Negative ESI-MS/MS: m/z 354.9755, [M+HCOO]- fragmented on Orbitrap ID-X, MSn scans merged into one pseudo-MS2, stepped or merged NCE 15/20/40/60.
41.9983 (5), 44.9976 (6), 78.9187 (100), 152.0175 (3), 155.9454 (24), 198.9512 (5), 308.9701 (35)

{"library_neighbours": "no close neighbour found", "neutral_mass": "309.9775", "formula": "C12H11BrN2OS", "fragments": "308.9701 C12H10BrN2OS-; 198.9512 C6H4BrN2O-; 155.9454 C5H3BrN-; 152.0175 C7H6NOS-; 78.9187 Br-; 41.9983 CNO-", "neutral_losses": "CH2O2 (formic acid from the adduct) to 308.9701", "smiles": "O=C(NCCc1cccs1)c1cncc(Br)c1"}
